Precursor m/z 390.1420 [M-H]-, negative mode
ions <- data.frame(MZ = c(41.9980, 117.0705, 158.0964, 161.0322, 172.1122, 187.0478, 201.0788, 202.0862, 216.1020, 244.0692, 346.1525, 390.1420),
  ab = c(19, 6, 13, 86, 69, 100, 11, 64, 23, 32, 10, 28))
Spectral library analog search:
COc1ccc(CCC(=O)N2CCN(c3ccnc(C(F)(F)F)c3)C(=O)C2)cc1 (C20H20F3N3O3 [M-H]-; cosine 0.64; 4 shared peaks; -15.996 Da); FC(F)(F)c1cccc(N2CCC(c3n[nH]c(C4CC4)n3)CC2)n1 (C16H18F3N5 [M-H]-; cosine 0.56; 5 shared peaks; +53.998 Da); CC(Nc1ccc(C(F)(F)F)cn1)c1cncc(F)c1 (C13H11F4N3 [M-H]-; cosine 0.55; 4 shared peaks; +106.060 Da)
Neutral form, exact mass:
391.1508
Formula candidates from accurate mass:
C18H25N5OS2 (-2.0 ppm), C17H24ClF6N (-2.2 ppm), C18H31ClNO2PS (-2.3 ppm), C20H20F3N3O2 (-3.8 ppm), C12H22ClF4N7O (-4.5 ppm); 54 CHNOPSFCl formulas within 5 ppm
Write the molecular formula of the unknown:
C20H20F3N3O2
Substructures:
amide, lactam, benzene ring, pyridine, piperazine, trifluoromethyl
Annotation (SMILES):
CCC(C(=O)N1CCN(c2ccnc(C(F)(F)F)c2)C(=O)C1)c1ccccc1
Identified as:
4-(2-Phenylbutanoyl)-1-[2-(trifluoromethyl)pyridin-4-yl]piperazin-2-one
Which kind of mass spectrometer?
Orbitrap ID-X
Collision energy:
NCE 30%
